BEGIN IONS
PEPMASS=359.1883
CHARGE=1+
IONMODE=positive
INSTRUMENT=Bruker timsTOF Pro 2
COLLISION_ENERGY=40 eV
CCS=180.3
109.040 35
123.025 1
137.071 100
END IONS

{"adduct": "[M+H]+", "formula": "C19H23FN4O2", "smiles": "CCn1ncc(C(=O)N2CCCN(C(=O)c3ccc(F)cc3)CC2)c1C"}
